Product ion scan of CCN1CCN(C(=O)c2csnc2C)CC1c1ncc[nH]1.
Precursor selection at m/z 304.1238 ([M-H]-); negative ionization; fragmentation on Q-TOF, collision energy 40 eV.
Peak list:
**major (30-100%)** 179.1306 [C9H15N4-], 136.0873 [C7H10N3-], 149.0175 [C7H5N2S-]
**moderate (5-30%)** 98.0069 [C4H4NS-], 231.1255, 107.0489, 190.0451 [C9H8N3S-], 304.1240 [C14H18N5OS-], 134.0363 [C6H4N3O-], 263.0978 [C12H15N4OS-], 122.0723 [C6H8N3-]
**minor (0-5%)** 93.0458 [C5H5N2-]
Collision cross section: 167.8
